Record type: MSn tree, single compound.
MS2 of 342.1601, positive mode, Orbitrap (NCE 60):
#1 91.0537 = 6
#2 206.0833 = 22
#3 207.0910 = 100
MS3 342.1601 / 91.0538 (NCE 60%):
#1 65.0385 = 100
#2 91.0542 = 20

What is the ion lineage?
C22H20N3O+, minus C15H13N3O gives C7H7+
{"adduct": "[M+H]+", "formula": "C22H19N3O", "smiles": "O=C(Cc1ccccc1)NC(c1ccccc1)c1nc2ccccc2[nH]1", "name": "N-[1H-benzimidazol-2-yl(phenyl)methyl]-2-phenylacetamide"}
